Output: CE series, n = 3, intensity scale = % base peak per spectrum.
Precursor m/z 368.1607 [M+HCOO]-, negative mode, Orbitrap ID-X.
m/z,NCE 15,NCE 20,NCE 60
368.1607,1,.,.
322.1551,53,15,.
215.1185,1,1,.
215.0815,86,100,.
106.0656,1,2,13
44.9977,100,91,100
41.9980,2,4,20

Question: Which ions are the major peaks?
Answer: 322.1551 C19H20N3O2-; 215.0815 C12H11N2O2-; 106.0656 C7H8N-; 41.9980 CNO-
Question: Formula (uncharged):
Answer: C19H21N3O2
Question: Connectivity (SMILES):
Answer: Cc1ccccc1NC(=O)NCC(O)c1ccc2c(ccn2C)c1
